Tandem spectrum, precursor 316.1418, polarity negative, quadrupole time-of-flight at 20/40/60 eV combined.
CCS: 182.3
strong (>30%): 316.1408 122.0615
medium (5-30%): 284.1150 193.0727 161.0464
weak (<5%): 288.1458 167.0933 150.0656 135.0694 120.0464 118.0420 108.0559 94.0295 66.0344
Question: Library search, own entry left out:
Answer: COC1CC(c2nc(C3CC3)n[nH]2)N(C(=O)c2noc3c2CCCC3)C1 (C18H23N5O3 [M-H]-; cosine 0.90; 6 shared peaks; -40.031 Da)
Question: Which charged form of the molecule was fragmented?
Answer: [M-H]-
Question: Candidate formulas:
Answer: C15H19N5O3 (+0.9 ppm), C13H16FN9 (-6.9 ppm), C15H19F4N3 (-7.7 ppm), C15H24FNO3S (+9.4 ppm); 31 CHNOPSFCl formulas within 10 ppm
Question: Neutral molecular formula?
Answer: C15H19N5O3
Question: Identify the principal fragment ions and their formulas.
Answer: 284.1150 C14H14N5O2-; 193.0727 C8H9N4O2-; 167.0933 C7H11N4O-; 161.0464 C7H5N4O-; 122.0615 C7H8NO-; 66.0344 C4H4N-
Question: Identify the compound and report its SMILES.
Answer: COC1CC(c2ncn[nH]2)N(C(=O)c2noc3c2CCCC3)C1
